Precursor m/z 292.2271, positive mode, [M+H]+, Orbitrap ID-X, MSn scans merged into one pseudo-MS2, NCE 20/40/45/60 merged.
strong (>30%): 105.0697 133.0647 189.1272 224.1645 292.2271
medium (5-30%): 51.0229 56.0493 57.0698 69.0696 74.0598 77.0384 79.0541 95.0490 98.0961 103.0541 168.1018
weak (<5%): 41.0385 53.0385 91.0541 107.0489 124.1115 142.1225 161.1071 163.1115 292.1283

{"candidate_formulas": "C18H29NO2 (0.0 ppm), C13H30ClN5 (+2.9 ppm), C15H30FNO3 (-3.9 ppm); 4 CHNOPSFCl formulas within 5 ppm", "formula": "C18H29NO2", "fragments": "224.1645 C13H22NO2+; 189.1272 C13H17O+; 133.0647 C9H9O+; 105.0697 C8H9+; 57.0698 C4H9+", "name": "1-(4-tert-butylphenoxy)-3-(cyclopentylamino)propan-2-ol", "smiles": "CC(C)(C)c1ccc(OCC(O)CNC2CCCC2)cc1"}
